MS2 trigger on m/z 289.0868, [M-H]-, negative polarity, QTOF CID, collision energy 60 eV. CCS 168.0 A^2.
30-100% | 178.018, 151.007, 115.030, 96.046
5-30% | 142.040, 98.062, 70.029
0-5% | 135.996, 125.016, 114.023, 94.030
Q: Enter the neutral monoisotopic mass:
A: 290.0934
Q: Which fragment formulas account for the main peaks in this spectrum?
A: 178.018 C8H5ClN3-; 142.040 C8H4N3-; 98.062 C5H8NO-; 96.046 C5H6NO-; 70.029 C3H4NO-
Q: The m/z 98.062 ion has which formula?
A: C5H8NO-
Q: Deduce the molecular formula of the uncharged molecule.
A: C14H15ClN4O
Q: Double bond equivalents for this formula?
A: 9
Q: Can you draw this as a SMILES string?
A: O=C1NCCCC1CNc1cnc2cc(Cl)ccc2n1
